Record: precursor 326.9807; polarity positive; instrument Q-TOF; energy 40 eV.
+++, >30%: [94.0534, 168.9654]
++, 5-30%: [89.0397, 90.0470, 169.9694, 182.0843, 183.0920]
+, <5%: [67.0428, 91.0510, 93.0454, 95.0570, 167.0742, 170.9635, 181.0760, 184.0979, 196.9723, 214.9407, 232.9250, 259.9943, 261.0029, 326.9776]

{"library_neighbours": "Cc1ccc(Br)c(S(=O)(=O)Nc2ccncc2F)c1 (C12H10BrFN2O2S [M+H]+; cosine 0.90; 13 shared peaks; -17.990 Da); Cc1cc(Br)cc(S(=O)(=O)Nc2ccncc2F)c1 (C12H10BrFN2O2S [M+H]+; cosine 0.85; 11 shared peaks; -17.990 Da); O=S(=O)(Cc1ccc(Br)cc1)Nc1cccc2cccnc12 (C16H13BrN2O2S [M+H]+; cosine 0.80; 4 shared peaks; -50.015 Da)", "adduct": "[M+H]+", "neutral_mass": "325.9725", "formula": "C12H11BrN2O2S", "fragments": "168.9654 C7H6Br+; 94.0534 C5H6N2+; 90.0470 C7H6+", "groups": "sulfonamide, benzene ring, pyridine, aryl bromide", "smiles": "Cc1cccc(S(=O)(=O)Nc2ccccn2)c1Br"}
